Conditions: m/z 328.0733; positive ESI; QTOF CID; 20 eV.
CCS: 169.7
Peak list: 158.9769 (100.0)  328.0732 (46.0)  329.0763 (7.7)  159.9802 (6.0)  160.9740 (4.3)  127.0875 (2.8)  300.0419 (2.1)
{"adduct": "[M+H]+", "formula": "C13H15Cl2N5O", "smiles": "Clc1ccc(Cn2nnnc2N2CCCOCC2)c(Cl)c1"}
